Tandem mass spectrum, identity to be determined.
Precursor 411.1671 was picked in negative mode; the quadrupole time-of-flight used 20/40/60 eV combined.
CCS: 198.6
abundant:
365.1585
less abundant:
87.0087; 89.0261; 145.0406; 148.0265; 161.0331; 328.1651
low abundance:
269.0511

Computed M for [M+HCOO]-: 411.1671 - 44.9982 = 366.1689
64 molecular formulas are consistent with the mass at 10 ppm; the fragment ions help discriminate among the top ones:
C18H24F2N4S -0.2 ppm, 100%
C20H22N4O3 -0.8 ppm, 99%
C15H23ClN8O +1.5 ppm, 99%
C14H23N8O2P +2.0 ppm, 99%
C13H19FN10O2 +3.4 ppm, 100%
Equal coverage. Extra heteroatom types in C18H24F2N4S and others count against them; C20H22N4O3 stands (-0.8 ppm, RDBE 12).
Subformula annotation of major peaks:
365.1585 C20H21N4O3-, loss of formic acid from the adduct (CH2O2)
145.0406 C8H5N2O-, loss of C13H18N2O4
The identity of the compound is CCc1nnc(C2CC(O)CN2C(=O)c2cc3cc(C)ccc3nc2C)o1, formula C20H22N4O3.
